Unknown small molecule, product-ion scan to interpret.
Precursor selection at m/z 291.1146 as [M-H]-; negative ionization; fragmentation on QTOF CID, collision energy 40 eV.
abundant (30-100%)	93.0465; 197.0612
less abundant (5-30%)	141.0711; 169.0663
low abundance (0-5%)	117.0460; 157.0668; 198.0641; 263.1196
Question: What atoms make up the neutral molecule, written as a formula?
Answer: C18H16N2O2
Question: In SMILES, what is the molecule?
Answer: C(=O)(Cc1coc2cc3c(cc12)CCC3)Nc1cccnc1
